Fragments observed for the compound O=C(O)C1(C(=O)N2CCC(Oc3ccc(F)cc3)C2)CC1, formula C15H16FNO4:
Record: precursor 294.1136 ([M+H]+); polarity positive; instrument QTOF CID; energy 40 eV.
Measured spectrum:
#1 69.0331(10) [C4H5O+]
#2 70.0650(17) [C4H8N+]
#3 83.0284(5) [C5H4F+]
#4 95.0128(55) [C5H3O2+]
#5 97.0286(34) [C5H5O2+]
#6 109.0452(31) [C7H6F+]
#7 111.0243(38) [C6H4FO+]
#8 113.0237(52) [C5H5O3+]
#9 115.0532(3) [C9H7+]
#10 124.0379(3)
#11 125.0400(17) [C7H6FO+]
#12 135.0612(9) [C9H8F+]
#13 137.0403(100) [C8H6FO+]
#14 137.0772(8) [C9H10F+]
#15 163.0571(6) [C10H8FO+]
#16 165.0714(17) [C10H10FO+]
#17 179.0516(5) [C10H8FO2+]
#18 180.0458(28) [C9H7FNO2+]
#19 182.0967(3) [C13H12N+]
#20 208.0781(11) [C11H11FNO2+]
CCS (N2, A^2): 166.3
